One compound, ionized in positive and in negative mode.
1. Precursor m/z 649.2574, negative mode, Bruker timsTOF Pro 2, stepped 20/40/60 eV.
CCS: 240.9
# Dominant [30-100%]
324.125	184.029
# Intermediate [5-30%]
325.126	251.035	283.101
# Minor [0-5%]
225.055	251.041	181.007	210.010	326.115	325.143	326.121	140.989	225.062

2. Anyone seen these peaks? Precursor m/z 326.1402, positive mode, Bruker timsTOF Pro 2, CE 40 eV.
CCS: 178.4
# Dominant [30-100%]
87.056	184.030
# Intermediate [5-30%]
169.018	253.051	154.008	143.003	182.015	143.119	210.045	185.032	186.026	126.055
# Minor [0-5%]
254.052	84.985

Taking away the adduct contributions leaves 325.1323 from 649.2574 as [2M-H]-; 325.1329 from 326.1402 as [M+H]+.
Formula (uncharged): C12H19N7O2S
Which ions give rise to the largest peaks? from the [2M-H]- precursor, 324.125 C12H18N7O2S-; 184.029 C5H6N5OS-
Best-matching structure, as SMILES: Cc1nn2c(SCCNC(=O)NC(C)(C)C)nnc2nc1O
